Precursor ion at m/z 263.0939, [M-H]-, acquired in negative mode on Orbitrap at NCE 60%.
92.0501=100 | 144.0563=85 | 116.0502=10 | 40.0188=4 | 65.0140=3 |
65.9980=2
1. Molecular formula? C15H12N4O
2. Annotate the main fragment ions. 144.0563 C8H6N3-, 92.0501 C6H6N-, 65.0140 C3HN2-
3. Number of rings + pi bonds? 12
4. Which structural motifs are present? amide; benzene ring; pyridine; pyrazole
5. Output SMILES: O=C(Nc1ccccc1)c1cn[nH]c1-c1ccccn1
